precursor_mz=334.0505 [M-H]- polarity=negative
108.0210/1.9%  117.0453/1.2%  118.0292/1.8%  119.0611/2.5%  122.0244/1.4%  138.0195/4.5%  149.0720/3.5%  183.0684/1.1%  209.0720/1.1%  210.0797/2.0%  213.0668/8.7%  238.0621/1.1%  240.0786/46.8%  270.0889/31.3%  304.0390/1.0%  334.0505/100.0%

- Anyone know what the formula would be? C14H13N3O5S
- Which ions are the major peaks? 149.0720 C8H9N2O-
- Total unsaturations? 10
- What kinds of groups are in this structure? nitro, sulfonamide, benzene ring, pyridine
- What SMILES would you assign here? O=[N+]([O-])c1ccc(S(=O)(=O)Nc2cnc3c(c2)COCC3)cc1
- Which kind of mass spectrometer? Bruker timsTOF Pro 2
- Energy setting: stepped 20/40/60 eV
- Collision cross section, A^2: 173.8
